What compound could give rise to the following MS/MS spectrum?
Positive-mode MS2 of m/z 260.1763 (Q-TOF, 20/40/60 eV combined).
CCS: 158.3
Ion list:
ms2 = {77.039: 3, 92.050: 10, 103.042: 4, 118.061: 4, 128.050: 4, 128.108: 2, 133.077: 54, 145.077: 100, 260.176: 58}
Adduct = [M+H]+
Formula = C15H21N3O
Smiles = Cn1c(CNCC2CCCOC2)nc2ccccc21
